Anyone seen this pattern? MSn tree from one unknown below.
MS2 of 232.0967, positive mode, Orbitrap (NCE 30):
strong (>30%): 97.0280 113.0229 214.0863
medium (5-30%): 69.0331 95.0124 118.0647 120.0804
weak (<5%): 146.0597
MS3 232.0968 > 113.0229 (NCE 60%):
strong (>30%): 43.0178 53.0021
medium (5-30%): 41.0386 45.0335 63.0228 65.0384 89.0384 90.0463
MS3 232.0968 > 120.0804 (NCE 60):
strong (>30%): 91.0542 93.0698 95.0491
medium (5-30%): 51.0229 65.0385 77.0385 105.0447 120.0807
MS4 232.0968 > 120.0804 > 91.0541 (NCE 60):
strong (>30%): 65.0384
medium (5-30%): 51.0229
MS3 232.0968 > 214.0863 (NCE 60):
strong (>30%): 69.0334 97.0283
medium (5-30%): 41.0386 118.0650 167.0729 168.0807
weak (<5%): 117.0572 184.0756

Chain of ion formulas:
C13H14NO3+ -(C8H9N)-> C5H5O3+
C13H14NO3+ -(C5H4O3)-> C8H10N+ -(CH3N)-> C7H7+
C13H14NO3+ -(H2O)-> C13H12NO2+
- What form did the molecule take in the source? [M+H]+
- Anyone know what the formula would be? C13H13NO3
- SMILES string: O=C(O)C1(C(=O)N2Cc3ccccc3C2)CC1
